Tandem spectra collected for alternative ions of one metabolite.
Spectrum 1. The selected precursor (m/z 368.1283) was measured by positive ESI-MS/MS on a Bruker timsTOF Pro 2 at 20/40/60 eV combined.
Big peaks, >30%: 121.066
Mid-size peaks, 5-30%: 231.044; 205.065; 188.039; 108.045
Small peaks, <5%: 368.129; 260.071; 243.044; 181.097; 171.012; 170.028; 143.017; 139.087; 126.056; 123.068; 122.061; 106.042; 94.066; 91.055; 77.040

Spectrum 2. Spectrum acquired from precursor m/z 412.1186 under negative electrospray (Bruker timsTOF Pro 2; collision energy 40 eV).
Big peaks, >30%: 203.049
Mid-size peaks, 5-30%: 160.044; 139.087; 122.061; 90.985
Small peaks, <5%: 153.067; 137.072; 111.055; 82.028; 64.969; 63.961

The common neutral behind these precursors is 367.1210 from 368.1283 as [M+H]+, 367.1204 from 412.1186 as [M+HCOO]-.
Formula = C16H21N3O5S
Fragments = from the [M+HCOO]- precursor, 203.049 C7H11N2O3S-, 160.044 C6H10NO2S-, 139.087 C7H11N2O-, 122.061 C7H8NO-, 90.985 C2H3O2S-
Smiles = COc1ccc(CNC(=O)N2CC3(C2)C(C(N)=O)CCS3(=O)=O)cc1
Name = N2-[(4-methoxyphenyl)methyl]-5,5-dioxo-5lambda6-thia-2-azaspiro[3.4]octane-2,8-dicarboxamide
